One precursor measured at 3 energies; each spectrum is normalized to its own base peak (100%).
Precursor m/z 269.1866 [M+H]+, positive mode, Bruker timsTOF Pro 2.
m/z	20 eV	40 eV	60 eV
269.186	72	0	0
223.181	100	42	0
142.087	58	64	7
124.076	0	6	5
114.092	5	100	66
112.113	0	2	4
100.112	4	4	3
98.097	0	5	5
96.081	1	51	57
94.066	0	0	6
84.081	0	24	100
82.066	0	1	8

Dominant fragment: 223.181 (C13H23N2O+) at low energy, 84.081 (C5H10N+) at high energy.
FORMULA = C14H24N2O3
SMILES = C(C(=O)N1CCC(C)CC1)N1CCCC1(C)C(=O)O
NAME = 2-methyl-1-[2-(4-methylpiperidin-1-yl)-2-oxoethyl]pyrrolidine-2-carboxylic acid
